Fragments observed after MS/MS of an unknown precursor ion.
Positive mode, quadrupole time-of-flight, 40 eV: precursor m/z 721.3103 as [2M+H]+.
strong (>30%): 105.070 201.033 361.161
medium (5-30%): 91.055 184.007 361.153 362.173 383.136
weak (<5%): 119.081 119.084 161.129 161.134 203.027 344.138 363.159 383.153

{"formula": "C19H24N2O3S", "smiles": "CC(C)C(CNS(=O)(=O)c1cccc(C(N)=O)c1)Cc1ccccc1"}
